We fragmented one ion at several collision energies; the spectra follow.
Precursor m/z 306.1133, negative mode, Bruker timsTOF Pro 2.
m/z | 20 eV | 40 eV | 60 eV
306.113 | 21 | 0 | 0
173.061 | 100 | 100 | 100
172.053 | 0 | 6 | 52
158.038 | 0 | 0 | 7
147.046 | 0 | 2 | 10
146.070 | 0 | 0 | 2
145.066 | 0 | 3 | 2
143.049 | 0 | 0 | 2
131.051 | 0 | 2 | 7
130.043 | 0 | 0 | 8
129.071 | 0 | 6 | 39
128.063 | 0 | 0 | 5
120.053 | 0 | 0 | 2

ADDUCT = [M-H]-
FRAGMENTS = 173.061 C11H9O2-; 172.053 C11H8O2-; 129.071 C10H9-
FORMULA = C19H17NO3
SMILES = c1(C)cc(C)c2c(=O)cc(C(=O)Nc3cccc(C)c3)oc2c1
